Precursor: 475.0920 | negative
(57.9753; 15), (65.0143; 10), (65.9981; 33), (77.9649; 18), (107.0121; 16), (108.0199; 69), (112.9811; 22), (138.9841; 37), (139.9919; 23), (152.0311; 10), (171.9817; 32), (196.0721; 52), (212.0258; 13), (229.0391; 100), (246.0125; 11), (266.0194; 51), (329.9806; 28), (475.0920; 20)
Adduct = [M-H]-
Neutral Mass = 476.1000
Formula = C18H22F2N4O5S2
Smiles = C(C)(Oc1cc(NS(=O)(=O)N2CCC2)nc(SCc2cccc(F)c2F)n1)C(O)CO
Instrument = Orbitrap ID-X
Collision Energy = 45% (normalized)
